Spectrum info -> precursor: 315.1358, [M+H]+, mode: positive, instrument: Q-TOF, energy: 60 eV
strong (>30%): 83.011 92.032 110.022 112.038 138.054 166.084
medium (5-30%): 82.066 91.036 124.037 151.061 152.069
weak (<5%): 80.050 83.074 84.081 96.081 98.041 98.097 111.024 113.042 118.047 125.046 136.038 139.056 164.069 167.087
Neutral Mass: 314.1276
Precursor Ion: C12H22F3N2O2S+
Fragments: 138.054 C5H7F3N+; 112.038 C3H5F3N+; 110.022 C3H3F3N+
Diagnostic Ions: 84.081 = tetrahydropyridinium (piperidine type)
Formula: C12H21F3N2O2S
Rdbe: 2
Groups: tertiary amine; sulfonamide; piperidine; trifluoromethyl
Smiles: O=S(=O)(NC1CCCC1)C1CCCN(CC(F)(F)F)C1
